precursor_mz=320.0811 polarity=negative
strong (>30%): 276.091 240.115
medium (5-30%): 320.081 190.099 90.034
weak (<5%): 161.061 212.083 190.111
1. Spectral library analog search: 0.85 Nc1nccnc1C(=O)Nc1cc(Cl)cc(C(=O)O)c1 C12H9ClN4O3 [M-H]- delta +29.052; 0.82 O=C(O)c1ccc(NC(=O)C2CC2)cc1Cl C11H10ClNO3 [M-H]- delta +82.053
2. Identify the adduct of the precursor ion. [M-H]-
3. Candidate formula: C15H16ClN3O3
4. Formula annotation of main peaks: 276.091 C14H15ClN3O-; 240.115 C14H14N3O-; 90.034 C6H4N-
5. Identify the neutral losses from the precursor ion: CO2 (carbon dioxide) to 276.091
6. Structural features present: carboxylic acid; amide; benzene ring; pyrazole; aryl chloride
7. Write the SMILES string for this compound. CCn1nc(C)c(C(=O)Nc2ccc(Cl)c(C(=O)O)c2)c1C
8. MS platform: Bruker timsTOF Pro 2
9. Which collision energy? 20/40/60 eV combined
10. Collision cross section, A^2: 174.3
